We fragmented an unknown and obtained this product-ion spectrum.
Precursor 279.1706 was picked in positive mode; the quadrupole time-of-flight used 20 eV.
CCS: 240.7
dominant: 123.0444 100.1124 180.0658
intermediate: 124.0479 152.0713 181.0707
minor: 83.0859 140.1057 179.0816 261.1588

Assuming [M+H]+, what neutral mass results? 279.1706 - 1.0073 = 278.1633 Da.
Even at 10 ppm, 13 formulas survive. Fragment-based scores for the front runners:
C15H22N2O3 +1.0 ppm, 92%
C8H22N8OS -1.5 ppm, 94%
C13H24F2N2S +1.8 ppm, 42%
C10H23ClN6O +4.1 ppm, 94%
C8H19FN8O2 +6.6 ppm, 42%
Tie-break: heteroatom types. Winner C15H22N2O3 (+1.0 ppm, RDBE 6); runner-up C8H22N8OS needs more element kinds.
Going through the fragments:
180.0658 C9H10NO3+, loss of C6H13N
152.0713 C8H10NO2+, loss of C7H13NO
123.0444 C7H7O2+, loss of C8H16N2O
100.1124 C6H14N+, loss of C9H9NO3
83.0859 C6H11+, loss of C9H12N2O3
Structural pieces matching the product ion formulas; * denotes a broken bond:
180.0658 *C(=O)CNC(=O)c1c(C)coc1C
152.0713 *CNC(=O)c1c(C)coc1C
123.0444 *C(=O)c1c(C)coc1C
100.1124 *NC1CCCCC1
Confirmed: Cc1coc(C)c1C(=O)NCC(=O)NC1CCCCC1 (C15H22N2O3).
